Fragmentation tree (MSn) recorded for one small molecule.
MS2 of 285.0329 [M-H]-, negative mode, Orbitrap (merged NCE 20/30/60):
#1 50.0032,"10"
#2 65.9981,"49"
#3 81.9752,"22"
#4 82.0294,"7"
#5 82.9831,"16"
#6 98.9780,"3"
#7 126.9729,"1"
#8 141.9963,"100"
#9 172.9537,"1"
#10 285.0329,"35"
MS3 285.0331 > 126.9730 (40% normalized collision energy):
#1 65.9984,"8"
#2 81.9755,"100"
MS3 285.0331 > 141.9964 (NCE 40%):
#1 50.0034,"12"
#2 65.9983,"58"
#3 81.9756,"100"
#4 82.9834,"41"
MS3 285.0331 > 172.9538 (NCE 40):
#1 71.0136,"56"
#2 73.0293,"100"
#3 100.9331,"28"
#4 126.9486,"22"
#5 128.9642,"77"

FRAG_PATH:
C14H9N2O3S- -(C10H8NO)-> C4HNO2S-
C14H9N2O3S- -(C9H5NO)-> C5H4NO2S-
Formula	C14H10N2O3S
Smiles	COC(=O)c1csc(C(=O)c2c[nH]c3ccccc23)n1
